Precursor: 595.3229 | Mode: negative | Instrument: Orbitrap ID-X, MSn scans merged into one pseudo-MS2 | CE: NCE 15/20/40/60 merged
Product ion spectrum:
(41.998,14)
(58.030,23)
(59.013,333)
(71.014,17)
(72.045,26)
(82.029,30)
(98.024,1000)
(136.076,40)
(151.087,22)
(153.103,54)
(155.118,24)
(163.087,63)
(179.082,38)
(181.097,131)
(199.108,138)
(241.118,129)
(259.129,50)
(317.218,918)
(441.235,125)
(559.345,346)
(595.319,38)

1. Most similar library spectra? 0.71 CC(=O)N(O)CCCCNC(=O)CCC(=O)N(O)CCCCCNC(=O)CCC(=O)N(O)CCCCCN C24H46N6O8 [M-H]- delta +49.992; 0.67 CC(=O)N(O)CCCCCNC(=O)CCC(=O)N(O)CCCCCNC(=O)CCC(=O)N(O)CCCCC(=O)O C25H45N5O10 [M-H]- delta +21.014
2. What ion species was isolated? [M+Cl]-
3. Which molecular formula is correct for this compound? C25H48N6O8
4. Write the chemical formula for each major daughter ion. 559.345 C25H47N6O8-; 441.235 C20H33N4O7-; 317.218 C14H29N4O4-; 163.087 C9H11N2O-; 153.103 C8H13N2O-; 98.024 C4H4NO2-; 59.013 C2H3O2-
5. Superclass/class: Carboxylic acids and derivatives / Carboxylic acid derivatives
6. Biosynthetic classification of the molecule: Fatty acids; Fatty amides; N-acyl amines
7. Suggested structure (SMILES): CC(=O)N(O)CCCCCNC(=O)CCC(=O)N(O)CCCCCNC(=O)CCC(=O)N(O)CCCCCN
8. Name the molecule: deferoxamine
